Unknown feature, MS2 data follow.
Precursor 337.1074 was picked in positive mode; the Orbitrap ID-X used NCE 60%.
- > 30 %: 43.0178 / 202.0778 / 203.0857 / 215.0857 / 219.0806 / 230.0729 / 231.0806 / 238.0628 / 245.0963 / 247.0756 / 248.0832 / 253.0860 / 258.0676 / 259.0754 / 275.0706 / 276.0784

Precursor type [M+H]+; M(neutral) = 337.1074 - 1.0073 = 336.1001 Da.
My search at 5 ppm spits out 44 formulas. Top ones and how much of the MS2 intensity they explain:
C13H16N6O3S -1.0 ppm, 100%
C20H16O5 +1.0 ppm, 100%
C12H17F5O5 +1.5 ppm, 100%
Result: C20H16O5 (+1.0 ppm, RDBE 13). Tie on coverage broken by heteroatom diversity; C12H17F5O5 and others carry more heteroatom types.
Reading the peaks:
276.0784 C18H12O3+, loss of C2H5O2
275.0706 C18H11O3+, loss of C2H6O2
248.0832 C17H12O2+, loss of C3H5O3
247.0756 C17H11O2+, loss of C3H6O3
231.0806 C17H11O+, loss of C3H6O4
What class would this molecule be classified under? Angucyclines
Name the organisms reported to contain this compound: Streptomyces tsusimaensis, Streptomyces mediolani, Streptomyces globisporus, Streptomyces capitiformicae, among others
Final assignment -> 8-O-methyltetrangomycin, C20H16O5, C1(=O)c2ccc3c(c2C(=O)c2cccc(OC)c21)C(=O)CC(C)(O)C3
